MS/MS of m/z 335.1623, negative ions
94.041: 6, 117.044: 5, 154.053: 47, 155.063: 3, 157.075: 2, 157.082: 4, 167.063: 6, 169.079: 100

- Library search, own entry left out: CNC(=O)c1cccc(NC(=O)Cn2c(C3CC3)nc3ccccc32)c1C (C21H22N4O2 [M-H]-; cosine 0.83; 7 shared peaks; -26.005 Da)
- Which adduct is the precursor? [M-H]-
- Candidate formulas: C18H28N2S2 (+0.6 ppm), C18H20N6O (-0.8 ppm), C14H25F5O3 (-8.4 ppm), C22H24O3 (-8.8 ppm); 39 CHNOPSFCl formulas within 10 ppm
- Which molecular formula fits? C18H20N6O
- Proposed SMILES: O=C(Cn1c(C2CC2)nc2ccccc21)NCCNc1ncccn1
- Which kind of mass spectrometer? Bruker timsTOF Pro 2
- Which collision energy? 60 eV
- CCS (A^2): 185.3
